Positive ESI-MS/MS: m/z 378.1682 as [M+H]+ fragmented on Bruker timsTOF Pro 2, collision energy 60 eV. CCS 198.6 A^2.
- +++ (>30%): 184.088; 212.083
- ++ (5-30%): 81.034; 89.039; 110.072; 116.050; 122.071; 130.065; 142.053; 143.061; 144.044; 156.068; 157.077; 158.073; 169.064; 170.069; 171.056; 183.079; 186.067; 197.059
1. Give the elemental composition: C19H19N7O2
2. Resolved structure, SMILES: Cc1nn(C)c2nc(-c3ccco3)cc(C(=O)NCc3nnc4n3CCC4)c12
